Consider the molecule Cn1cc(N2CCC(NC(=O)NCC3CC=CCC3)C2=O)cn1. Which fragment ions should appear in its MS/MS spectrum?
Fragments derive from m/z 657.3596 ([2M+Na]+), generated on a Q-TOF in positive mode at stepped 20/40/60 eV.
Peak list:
strong (>30%): 168.1140 340.1752
medium (5-30%): 164.0825 181.1087
weak (<5%): 99.0917 229.0703
